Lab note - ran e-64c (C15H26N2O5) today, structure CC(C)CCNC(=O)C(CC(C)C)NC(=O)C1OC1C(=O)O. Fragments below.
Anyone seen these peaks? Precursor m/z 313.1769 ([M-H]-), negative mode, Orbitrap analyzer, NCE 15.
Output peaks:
# high [30-100%]
87.008 [C3H3O3-] / 184.170 [C11H22NO-] / 225.196 [C13H25N2O-] / 241.191 [C13H25N2O2-] / 269.186 [C14H25N2O3-] / 313.176 [C15H25N2O5-]
# mid [5-30%]
128.108 [C7H14NO-] / 251.176 [C14H23N2O2-]
